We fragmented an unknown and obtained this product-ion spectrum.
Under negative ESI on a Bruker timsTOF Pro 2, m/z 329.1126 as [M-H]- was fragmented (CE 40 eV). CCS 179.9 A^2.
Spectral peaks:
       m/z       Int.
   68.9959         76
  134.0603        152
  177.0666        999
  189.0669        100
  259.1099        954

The [M-H]- assignment implies a neutral mass of 329.1126 + 1.0073 = 330.1199 Da.
65 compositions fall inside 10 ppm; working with C15H17F3N2O3 (+2.3 ppm; RDBE 7).
Assigned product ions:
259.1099 C14H15N2O3-, loss of CHF3
189.0669 C10H9N2O2-, loss of C5H7F3O
177.0666 C9H9N2O2-, loss of C6H7F3O
134.0603 C8H8NO-, loss of C7H8F3NO2
68.9959 CF3-, loss of C14H16N2O3
What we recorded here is 6-cyclopropyl-4-[4-hydroxy-4-(trifluoromethyl)piperidine-1-carbonyl]-1,2-dihydropyridin-2-one, with formula C15H17F3N2O3 and SMILES O=C(c1cc(C2CC2)[nH]c(=O)c1)N1CCC(O)(C(F)(F)F)CC1.
Exact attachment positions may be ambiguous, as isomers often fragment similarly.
